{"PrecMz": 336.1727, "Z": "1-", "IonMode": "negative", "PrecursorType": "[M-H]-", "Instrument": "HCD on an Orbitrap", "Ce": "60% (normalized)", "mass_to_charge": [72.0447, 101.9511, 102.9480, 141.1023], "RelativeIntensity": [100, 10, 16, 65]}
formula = C17H24FN3O3
smiles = CCOc1ccc(CNC(=O)N2CCCC(C(=O)NC)C2)cc1F
